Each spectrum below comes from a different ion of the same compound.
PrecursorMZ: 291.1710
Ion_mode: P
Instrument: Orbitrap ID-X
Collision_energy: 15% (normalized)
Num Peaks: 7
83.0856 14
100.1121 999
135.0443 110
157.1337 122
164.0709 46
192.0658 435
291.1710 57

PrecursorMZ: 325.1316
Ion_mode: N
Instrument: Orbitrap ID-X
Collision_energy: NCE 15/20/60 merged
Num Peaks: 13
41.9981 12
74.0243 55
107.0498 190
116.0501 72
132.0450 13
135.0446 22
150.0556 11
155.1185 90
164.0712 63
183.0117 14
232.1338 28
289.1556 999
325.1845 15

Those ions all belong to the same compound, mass 290.1637 from 291.1710 as [M+H]+, 290.1622 from 325.1316 as [M+Cl]-.
Formula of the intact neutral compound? C16H22N2O3
Key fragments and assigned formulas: from the [M+Cl]- precursor, 289.1556 C16H21N2O3-; 164.0712 C9H10NO2-; 155.1185 C8H15N2O-; 116.0501 C8H6N-; 107.0498 C7H7O-
Structure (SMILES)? Cc1ccc(O)c(C(=O)NCC(=O)NC2CCCCC2)c1
